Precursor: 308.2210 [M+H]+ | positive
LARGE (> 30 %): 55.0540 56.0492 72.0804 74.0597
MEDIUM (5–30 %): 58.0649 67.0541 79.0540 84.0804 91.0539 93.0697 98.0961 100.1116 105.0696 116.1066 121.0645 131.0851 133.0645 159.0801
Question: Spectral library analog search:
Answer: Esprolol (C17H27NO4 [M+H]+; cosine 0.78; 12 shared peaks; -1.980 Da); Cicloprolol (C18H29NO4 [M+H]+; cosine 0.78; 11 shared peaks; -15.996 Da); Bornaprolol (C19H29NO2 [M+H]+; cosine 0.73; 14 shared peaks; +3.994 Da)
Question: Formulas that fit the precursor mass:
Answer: C12H30N5O2P (0.0 ppm), C13H30ClN5O (-0.5 ppm), C11H26FN7O2 (+1.7 ppm), C16H31F2NS (-2.6 ppm), C18H29NO3 (-3.3 ppm); 6 CHNOPSFCl formulas within 5 ppm
Question: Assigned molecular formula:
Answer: C18H29NO3
Question: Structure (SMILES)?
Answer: CC(C)NCC(O)COc1ccc(CCOCC2CC2)cc1
Question: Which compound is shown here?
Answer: Levobetaxolol
Question: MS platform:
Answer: Orbitrap ID-X
Question: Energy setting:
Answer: 60% (normalized)
